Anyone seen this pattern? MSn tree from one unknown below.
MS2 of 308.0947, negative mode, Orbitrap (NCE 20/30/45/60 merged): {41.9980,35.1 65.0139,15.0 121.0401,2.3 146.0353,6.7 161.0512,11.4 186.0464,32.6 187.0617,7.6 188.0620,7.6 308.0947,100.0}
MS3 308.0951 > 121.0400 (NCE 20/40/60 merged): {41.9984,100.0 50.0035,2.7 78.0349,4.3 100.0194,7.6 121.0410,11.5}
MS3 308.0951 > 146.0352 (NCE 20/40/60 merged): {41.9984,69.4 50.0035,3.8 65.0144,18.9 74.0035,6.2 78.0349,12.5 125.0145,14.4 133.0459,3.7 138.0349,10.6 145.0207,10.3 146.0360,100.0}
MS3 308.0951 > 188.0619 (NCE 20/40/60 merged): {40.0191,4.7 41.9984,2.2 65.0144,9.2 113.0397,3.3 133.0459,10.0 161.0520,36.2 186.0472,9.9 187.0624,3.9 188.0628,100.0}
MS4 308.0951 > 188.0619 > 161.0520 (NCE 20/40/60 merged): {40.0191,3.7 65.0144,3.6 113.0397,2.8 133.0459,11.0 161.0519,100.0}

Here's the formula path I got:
C16H11FN5O- -(C10H6FN3)-> C6H5N2O-
C16H11FN5O- -(C9H7FN2)-> C7H4N3O-
C16H11FN5O- -(C6H4N2O)-> C10H7FN3- -(CHN)-> C9H6FN2-
ADDUCT	[M-H]-
FORMULA	C16H12FN5O
SMILES	O=C(NN=Cc1cn[nH]c1-c1ccc(F)cc1)c1ccncc1
